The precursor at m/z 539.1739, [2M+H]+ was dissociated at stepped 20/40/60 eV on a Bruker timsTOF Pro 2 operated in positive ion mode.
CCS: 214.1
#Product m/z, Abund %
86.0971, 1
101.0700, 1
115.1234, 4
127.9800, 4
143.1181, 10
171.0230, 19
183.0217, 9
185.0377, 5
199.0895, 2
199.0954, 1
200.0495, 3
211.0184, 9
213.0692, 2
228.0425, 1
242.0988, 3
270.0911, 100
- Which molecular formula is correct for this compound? C11H15N3O3S
- Groups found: amide; lactam; piperazine; thiazole
- SMILES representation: CC(C)N1CCN(C(=O)c2csc(=O)[nH]2)CC1=O
